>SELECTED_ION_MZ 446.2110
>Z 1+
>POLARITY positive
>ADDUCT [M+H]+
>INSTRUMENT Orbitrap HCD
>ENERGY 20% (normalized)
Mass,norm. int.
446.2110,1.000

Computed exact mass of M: 445.2038
Which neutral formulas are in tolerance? C21H25F2N7O2 (-0.1 ppm), C23H37ClFNS2 (-0.6 ppm), C13H29F2N9O4S (+1.3 ppm), C18H38Cl2N3O3P (+2.1 ppm), C19H35F3NO3PS (+2.2 ppm); 69 CHNOPSFCl formulas within 5 ppm
Give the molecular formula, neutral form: C21H25F2N7O2
